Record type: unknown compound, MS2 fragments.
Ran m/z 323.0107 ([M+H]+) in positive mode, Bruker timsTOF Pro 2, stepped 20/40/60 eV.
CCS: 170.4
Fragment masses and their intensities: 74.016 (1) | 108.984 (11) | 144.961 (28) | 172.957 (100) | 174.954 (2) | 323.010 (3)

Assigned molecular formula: C13H8Cl2N4O2. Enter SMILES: O=C(Nc1nnc(-c2ccoc2)[nH]1)c1ccc(Cl)cc1Cl.
